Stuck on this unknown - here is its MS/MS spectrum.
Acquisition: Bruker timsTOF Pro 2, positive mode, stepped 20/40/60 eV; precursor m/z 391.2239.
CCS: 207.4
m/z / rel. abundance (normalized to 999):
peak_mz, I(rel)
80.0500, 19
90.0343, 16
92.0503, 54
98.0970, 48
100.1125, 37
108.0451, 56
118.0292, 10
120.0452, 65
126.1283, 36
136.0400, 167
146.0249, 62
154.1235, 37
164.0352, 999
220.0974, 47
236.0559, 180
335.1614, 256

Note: [M+H]+ assumed; M = 391.2239 - 1.0073 = 390.2166 Da.
Within 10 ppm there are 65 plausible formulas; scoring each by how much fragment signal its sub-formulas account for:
C14H30N8O3S +1.2 ppm, 41%
C21H30N2O5 +3.0 ppm, 100%
C19H32F2N2O2S +3.5 ppm, 97%
C15H31N6O4P +5.6 ppm, 49%
C14H30F4N6S -5.8 ppm, 59%
Of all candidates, C21H30N2O5 explains the product ions best (+3.0 ppm, RDBE 8).
Main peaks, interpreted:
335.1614 C17H23N2O5+, loss of butene (C4H8)
236.0559 C11H10NO5+, loss of C10H21N
164.0352 C8H6NO3+, loss of C13H25NO2
146.0249 C8H4NO2+, loss of C13H27NO3
136.0400 C7H6NO2+, loss of C14H25NO3
120.0452 C7H6NO+, loss of C14H25NO4
108.0451 C6H6NO+, loss of C15H25NO4
Substructures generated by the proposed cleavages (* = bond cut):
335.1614 *OC(=O)Nc1cccc(C(=O)OC(C)C(=O)N2CCC(C)CC2)c1
236.0559 *OC(=O)Nc1cccc(C(=O)OC(C)C(*)=O)c1
146.0249 *C(=O)Nc1cccc(C(*)=O)c1
108.0451 *C(=O)N1CCC(*)CC1
Hence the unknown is CC1CCN(C(=O)C(C)OC(=O)c2cccc(NC(=O)OC(C)(C)C)c2)CC1, corresponding to C21H30N2O5.
